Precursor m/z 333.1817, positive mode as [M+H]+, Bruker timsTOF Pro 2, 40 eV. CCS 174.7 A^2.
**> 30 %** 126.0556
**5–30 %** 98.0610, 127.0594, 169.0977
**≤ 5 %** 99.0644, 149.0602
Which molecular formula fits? C18H24N2O4. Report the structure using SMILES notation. CN1CC(C(=O)NCCOc2cccc3c2OC(C)(C)C3)CC1=O.
